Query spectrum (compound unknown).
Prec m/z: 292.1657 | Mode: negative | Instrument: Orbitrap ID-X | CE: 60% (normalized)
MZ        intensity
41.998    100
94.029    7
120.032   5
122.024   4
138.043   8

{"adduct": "[M-H]-", "neutral_mass": "293.1739", "formula": "C15H23N3O3", "smiles": "Cc1[nH]c(=O)[nH]c(=O)c1CC(=O)N1CC(C)CCCC1C"}
